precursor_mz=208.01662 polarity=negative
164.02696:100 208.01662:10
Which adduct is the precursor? [M-H]-. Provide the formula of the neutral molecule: C10H8ClNO2. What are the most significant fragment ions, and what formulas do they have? 164.02696 C9H7ClN-. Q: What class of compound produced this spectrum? Organoheterocyclic compounds / Indoles and derivatives. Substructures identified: carboxylic acid, benzene ring, indole, aryl chloride. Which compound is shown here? 4-Chloroindole-3-acetic acid. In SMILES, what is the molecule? O=C(O)Cc1c[nH]c2cccc(Cl)c12. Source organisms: Vicia faba, Pisum sativum, Vicia sativa, Vicia amurensis. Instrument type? Orbitrap ID-X. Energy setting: 15% (normalized).
